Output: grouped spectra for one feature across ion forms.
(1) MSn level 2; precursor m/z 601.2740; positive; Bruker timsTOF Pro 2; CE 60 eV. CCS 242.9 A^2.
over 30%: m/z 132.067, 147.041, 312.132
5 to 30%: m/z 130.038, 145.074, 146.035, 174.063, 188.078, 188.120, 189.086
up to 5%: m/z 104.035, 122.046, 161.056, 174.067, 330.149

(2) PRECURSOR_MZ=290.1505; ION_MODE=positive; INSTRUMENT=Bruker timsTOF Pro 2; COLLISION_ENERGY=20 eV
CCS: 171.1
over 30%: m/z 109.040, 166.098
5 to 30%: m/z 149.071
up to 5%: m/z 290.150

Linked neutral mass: 289.1424 from 601.2740 as [2M+Na]+, 289.1432 from 290.1505 as [M+H]+
formula	C15H19N3O3
fragments	from the [2M+Na]+ precursor, 312.132 C15H19N3NaO3+, 146.035 C7H4N3O+, 130.038 C5H5N3Na+
smiles	COc1ccc(OC(C)CNC(=O)c2cc(C)n[nH]2)cc1
name	N-[2-(4-methoxyphenoxy)propyl]-3-methyl-1H-pyrazole-5-carboxamide
